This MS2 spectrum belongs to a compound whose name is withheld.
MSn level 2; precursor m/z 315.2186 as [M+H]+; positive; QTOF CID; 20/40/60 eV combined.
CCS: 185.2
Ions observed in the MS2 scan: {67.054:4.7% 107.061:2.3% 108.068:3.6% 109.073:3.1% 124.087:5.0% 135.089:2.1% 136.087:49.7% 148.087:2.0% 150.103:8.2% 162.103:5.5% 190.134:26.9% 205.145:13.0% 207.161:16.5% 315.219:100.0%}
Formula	C18H26N4O
Groups	amide, aniline nitrogen, piperidine, pyrimidine
Smiles	n1cnc(N2CCC(NC(=O)CC3C=CCC3)CC2)cc1CC
Name	2-(cyclopent-2-en-1-yl)-N-[1-(6-ethylpyrimidin-4-yl)piperidin-4-yl]acetamide
